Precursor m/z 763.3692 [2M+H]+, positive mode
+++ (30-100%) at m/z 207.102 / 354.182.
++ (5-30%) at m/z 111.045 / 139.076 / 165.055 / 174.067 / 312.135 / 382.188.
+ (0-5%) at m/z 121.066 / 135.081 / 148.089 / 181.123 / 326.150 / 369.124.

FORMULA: C20H23N5O3
FRAGMENTS: 382.188 C20H24N5O3+; 207.102 C12H15O3+; 181.123 C11H17O2+; 165.055 C9H9O3+; 139.076 C8H11O2+
SMILES: CCCOc1ccc(C(=O)Nc2cc(-n3cnnn3)ccc2C)cc1OCC
NAME: 3-ethoxy-N-[2-methyl-5-(1H-1,2,3,4-tetrazol-1-yl)phenyl]-4-propoxybenzamide
INSTRUMENT: Bruker timsTOF Pro 2
COLLISION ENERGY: 40 eV
CCS: 286.0
